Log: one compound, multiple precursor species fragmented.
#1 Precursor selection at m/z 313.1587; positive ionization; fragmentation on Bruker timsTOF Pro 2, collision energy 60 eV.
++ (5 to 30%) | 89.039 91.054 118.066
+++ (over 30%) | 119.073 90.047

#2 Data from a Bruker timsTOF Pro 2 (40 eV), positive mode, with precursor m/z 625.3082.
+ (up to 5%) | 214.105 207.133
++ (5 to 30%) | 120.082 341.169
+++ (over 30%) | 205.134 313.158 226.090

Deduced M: 312.1514 from 313.1587 as [M+H]+, 312.1505 from 625.3082 as [2M+H]+.
1. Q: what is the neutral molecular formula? C15H24N2O3S
2. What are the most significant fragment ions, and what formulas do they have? from the [M+H]+ precursor, 119.073 C8H9N+; 118.066 C8H8N+; 91.054 C7H7+; 90.047 C7H6+; 89.039 C7H5+
3. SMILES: CCCNC(=O)CNc1cccc(CS(=O)(=O)C(C)C)c1
